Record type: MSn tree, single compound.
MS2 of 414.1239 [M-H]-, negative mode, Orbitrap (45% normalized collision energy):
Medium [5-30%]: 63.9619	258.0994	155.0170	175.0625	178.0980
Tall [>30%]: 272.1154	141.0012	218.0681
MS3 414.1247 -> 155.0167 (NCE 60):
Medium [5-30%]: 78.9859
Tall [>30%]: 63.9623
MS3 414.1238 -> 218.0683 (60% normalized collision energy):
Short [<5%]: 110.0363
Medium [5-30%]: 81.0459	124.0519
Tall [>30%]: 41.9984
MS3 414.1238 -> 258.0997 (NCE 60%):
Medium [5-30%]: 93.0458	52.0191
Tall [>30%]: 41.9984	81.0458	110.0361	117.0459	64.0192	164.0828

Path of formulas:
C19H20N5O4S- -(C12H13N5O2)-> C7H7O2S-
C19H20N5O4S- -(C10H12O2S)-> C9H8N5O2-
C19H20N5O4S- -(C7H8O2S)-> C12H12N5O2-
1. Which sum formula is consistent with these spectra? C19H21N5O4S
2. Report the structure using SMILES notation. CCC(CS(=O)(=O)c1ccccc1)NC(=O)c1cnn(-c2ccc(=O)[nH]n2)c1C
